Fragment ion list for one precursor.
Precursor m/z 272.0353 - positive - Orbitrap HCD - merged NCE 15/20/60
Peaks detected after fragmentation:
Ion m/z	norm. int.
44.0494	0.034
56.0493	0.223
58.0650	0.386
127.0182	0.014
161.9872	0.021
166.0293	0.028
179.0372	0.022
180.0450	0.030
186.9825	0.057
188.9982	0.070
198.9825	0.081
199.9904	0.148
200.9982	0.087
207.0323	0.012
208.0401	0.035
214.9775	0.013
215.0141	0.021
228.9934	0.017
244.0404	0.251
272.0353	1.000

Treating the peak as [M+H]+ leaves a neutral of 272.0353 - 1.0073 = 271.0280 Da.
Entry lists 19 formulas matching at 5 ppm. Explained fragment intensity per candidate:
C7H14NO6PS +0.3 ppm, 99%
C8H14ClNO5S -0.4 ppm, 99%
C11H11Cl2N3O +0.4 ppm, 99%
C10H11ClN3O2P +1.0 ppm, 100%
Fragment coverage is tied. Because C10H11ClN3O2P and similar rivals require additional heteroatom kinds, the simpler C11H11Cl2N3O is chosen (+0.4 ppm; RDBE 7).
Main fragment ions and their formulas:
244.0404 C10H12Cl2N3+, loss of carbon monoxide (CO)
200.9982 C8H7Cl2N2+, loss of C3H5NO
198.9825 C8H5Cl2N2+, loss of C3H7NO
188.9982 C7H7Cl2N2+, loss of C4H5NO
186.9825 C7H5Cl2N2+, loss of C4H7NO
58.0650 C3H8N+, loss of C8H4Cl2N2O
56.0493 C3H6N+, loss of C8H6Cl2N2O
Which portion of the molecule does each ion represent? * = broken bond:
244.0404 *Nc1cc(Cl)c(Cl)cc1N1CCNCC1*
58.0650 *CCNC*
56.0493 *CCNC*
Identity: (Rac)-WAY-161503, C11H11Cl2N3O, structure C1CNCC2C(=O)Nc3cc(Cl)c(Cl)cc3N12.
Be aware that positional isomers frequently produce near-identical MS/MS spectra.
